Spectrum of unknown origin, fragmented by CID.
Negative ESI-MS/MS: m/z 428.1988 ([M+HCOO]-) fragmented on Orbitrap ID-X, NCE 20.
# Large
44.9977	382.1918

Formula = C22H26FN3O2
Name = Losmapimod
Smiles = Cc1c(F)cc(C(=O)NC2CC2)cc1-c1ccc(C(=O)NCC(C)(C)C)cn1
